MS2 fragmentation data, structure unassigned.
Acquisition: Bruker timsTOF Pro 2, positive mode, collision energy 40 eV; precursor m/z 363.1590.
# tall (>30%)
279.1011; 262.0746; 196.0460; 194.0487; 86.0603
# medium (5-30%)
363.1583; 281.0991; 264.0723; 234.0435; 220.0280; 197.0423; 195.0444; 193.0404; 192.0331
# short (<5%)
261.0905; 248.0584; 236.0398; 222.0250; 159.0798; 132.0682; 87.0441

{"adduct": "[M+H]+", "formula": "C18H23ClN4O2", "smiles": "CC(C)(C)C(=O)NCCCC(=O)Nc1ccc(-n2ccnc2)c(Cl)c1", "name": "N-[3-chloro-4-(1H-imidazol-1-yl)phenyl]-4-(2,2-dimethylpropanamido)butanamide"}
